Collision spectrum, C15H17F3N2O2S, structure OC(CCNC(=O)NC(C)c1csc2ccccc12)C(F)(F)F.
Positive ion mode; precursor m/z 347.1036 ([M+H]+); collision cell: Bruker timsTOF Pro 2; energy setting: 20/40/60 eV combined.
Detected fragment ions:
DOMINANT, above 30% of base peak | 161.0427 128.0629
INTERMEDIATE, 5-30% | 163.0393 144.0640 [C4H9F3NO+] 117.0706
MINOR, below 5% | 213.0847 [C7H12F3N2O2+] 187.0695 127.0549 115.0550
CCS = 171.1
